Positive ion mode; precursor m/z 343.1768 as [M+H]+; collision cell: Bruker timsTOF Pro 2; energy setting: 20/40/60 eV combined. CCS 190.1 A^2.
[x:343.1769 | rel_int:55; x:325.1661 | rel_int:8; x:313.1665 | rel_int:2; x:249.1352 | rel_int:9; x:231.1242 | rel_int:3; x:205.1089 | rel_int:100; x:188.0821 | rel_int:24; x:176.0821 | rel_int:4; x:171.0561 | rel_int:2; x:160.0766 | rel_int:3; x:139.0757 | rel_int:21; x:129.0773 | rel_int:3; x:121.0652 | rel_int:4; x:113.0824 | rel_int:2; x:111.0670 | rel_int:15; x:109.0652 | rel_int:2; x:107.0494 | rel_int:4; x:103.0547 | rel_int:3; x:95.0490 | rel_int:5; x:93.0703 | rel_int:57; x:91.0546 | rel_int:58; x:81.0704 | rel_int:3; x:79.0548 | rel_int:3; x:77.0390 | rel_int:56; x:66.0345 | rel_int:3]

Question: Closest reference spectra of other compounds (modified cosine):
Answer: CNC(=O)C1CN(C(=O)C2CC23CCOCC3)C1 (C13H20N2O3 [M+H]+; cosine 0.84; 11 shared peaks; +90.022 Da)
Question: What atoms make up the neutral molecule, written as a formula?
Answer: C18H22N4O3
Question: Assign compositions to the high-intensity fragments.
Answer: 205.1089 C10H13N4O+; 93.0703 C7H9+; 91.0546 C7H7+
Question: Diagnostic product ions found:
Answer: 77.0390 = phenyl
Question: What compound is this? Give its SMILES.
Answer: O=C(NCc1nc(COc2ccccc2)n[nH]1)C1CC12CCOCC2
